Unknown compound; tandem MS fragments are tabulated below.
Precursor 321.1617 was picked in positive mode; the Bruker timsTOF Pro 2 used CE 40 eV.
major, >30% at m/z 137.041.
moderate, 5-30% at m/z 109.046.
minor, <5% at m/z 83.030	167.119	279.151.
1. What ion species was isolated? [M+H]+
2. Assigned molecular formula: C17H21FN2O3
3. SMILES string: CC(=O)N1CCOC2CCN(C(=O)c3ccc(F)c(C)c3)CC21
4. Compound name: 1-[6-(4-fluoro-3-methylbenzoyl)-octahydro-2H-pyrido[4,3-b][1,4]oxazin-4-yl]ethan-1-one
